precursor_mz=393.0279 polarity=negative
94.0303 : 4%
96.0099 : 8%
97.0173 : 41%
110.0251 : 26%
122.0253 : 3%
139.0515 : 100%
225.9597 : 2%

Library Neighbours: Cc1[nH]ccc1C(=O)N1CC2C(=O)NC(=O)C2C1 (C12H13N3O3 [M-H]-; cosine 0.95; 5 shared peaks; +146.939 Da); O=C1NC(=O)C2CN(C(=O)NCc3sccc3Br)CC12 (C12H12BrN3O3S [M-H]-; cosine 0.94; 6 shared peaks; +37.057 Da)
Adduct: [M-H]-
Formula: C15H12Cl2N6O3
Groups: imide, urea, pyridine, pyrrolidine, pyrazole, aryl chloride
Smiles: O=C1NC(=O)C2CN(C(=O)Nc3cnn(-c4ncc(Cl)cc4Cl)c3)CC12
Instrument: Bruker timsTOF Pro 2
Collision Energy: 60 eV
Ccs: 196.3
